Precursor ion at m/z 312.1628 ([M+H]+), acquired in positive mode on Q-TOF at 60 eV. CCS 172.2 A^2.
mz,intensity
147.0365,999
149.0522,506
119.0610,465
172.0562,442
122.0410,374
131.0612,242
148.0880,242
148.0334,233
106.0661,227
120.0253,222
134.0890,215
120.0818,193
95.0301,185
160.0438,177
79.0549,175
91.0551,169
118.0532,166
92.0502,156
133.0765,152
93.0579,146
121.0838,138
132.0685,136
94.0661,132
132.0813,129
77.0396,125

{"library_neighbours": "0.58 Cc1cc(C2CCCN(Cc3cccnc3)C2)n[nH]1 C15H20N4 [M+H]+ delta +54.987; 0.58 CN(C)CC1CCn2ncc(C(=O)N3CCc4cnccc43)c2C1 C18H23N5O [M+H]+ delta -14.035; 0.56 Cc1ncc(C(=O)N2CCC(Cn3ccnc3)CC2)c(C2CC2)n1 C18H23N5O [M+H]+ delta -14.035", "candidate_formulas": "C17H18FN5 (+2.9 ppm), C9H22FN7O2S (+5.0 ppm), C16H22FNO4 (+7.2 ppm), C11H23ClFN5O2 (+9.9 ppm); 25 CHNOPSFCl formulas within 10 ppm", "formula": "C17H18FN5", "fragments": "149.0522 C8H6FN2+, 147.0365 C8H4FN2+, 119.0610 C7H7N2+", "groups": "aniline nitrogen; nitrile; benzene ring; pyrrolidine; aryl fluoride", "smiles": "c1cc(N2CCCC2c2ccc(N(C)C)nn2)c(C#N)cc1F", "name": "2-{2-[6-(dimethylamino)pyridazin-3-yl]pyrrolidin-1-yl}-5-fluorobenzonitrile"}
